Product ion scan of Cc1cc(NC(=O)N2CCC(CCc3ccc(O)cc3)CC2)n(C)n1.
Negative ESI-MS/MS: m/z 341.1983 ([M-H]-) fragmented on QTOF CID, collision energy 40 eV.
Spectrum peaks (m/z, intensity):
dominant [30-100%]: 204.140 [C13H18NO-]
intermediate [5-30%]: 106.043 [C5H4N3-] / 121.028 / 136.052 [C6H6N3O-] / 202.125 [C13H16NO-] / 341.199 [C19H25N4O2-]
